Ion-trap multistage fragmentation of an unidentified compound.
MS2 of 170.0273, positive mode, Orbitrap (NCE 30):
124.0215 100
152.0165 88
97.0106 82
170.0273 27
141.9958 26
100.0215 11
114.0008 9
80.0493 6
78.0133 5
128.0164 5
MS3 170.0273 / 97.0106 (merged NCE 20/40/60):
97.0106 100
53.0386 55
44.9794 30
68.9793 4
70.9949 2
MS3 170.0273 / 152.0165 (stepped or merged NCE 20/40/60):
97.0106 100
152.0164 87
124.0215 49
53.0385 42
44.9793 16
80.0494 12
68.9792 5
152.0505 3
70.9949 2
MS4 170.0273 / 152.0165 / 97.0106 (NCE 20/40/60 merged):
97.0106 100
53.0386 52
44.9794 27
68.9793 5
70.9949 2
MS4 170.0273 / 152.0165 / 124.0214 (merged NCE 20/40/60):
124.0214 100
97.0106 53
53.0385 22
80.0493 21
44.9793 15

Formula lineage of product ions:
C7H8NO2S+, minus H2O gives C7H6NOS+, minus C2HNO gives C5H5S+
C7H8NO2S+, minus H2O gives C7H6NOS+, minus CO gives C6H6NS+
- Which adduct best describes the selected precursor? [M+H]+
- What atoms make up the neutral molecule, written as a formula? C7H7NO2S
- Proposed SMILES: O=C(O)c1scnc1C1CC1
